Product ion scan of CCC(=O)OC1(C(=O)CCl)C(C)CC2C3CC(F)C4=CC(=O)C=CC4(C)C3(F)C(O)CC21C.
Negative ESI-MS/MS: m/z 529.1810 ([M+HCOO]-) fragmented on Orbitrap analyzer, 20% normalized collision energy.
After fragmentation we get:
>30%: [44.9976	447.1970]
5-30%: [427.1912	463.1677	483.1737	529.1790]
<5%: [409.1367]
